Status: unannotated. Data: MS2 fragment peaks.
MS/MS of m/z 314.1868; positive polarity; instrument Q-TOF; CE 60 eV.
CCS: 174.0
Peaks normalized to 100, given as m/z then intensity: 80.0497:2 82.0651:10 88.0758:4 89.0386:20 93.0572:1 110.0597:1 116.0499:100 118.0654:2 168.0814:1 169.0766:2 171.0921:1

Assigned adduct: [M+H]+. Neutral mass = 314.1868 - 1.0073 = 313.1795 Da.
Accurate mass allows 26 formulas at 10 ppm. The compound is C18H23N3O2 (+1.6 ppm, 9 rings plus double bonds).
MS2 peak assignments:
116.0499 C8H6N+, loss of C10H18N2O2
89.0386 C7H5+, loss of C11H19N3O2
88.0758 C4H10NO+, loss of C14H14N2O
82.0651 C5H8N+, loss of C13H16N2O2
For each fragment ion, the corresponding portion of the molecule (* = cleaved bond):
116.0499 *Cc1ccccc1C#N
89.0386 *Cc1ccccc1*
88.0758 *N1CCOCC1
82.0651 *C1CCN(*)CC1
Annotation: N#Cc1ccccc1CN1CCC(C(=O)N2CCOCC2)CC1, C18H23N3O2
